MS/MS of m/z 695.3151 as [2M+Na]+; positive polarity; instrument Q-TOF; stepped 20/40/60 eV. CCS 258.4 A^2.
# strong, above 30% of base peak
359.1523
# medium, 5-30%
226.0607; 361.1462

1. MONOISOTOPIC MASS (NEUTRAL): 336.1620
2. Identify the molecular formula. C16H24N4O2S
3. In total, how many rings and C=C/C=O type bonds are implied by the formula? 7
